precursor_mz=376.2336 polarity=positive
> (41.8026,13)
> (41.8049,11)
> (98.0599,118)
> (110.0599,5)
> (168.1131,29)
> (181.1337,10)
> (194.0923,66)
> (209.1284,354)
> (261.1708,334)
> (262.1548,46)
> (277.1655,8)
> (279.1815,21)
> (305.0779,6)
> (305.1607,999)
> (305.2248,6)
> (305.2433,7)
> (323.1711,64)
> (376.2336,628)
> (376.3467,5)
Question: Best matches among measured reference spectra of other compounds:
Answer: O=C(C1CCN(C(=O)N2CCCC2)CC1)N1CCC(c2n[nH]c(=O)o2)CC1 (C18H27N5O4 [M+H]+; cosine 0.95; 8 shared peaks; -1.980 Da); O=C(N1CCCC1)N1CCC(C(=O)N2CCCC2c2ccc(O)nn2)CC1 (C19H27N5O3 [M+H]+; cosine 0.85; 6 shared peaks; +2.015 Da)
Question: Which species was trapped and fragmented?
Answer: [M+H]+
Question: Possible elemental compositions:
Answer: C16H33ClF3N3O (-0.3 ppm), C19H37NO2S2 (-0.7 ppm), C14H29F4N5O2 (+1.6 ppm), C19H29N5O3 (-1.9 ppm); 15 CHNOPSFCl formulas within 5 ppm
Question: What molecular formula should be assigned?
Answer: C19H29N5O3
Question: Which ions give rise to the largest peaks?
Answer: 305.1607 C15H21N4O3+; 261.1708 C14H21N4O+; 209.1284 C11H17N2O2+
Question: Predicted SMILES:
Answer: Cc1noc(C2CCN(C(=O)C3CCN(C(=O)N4CCCC4)CC3)CC2)n1
Question: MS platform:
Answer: Orbitrap ID-X
Question: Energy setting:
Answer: NCE 20%
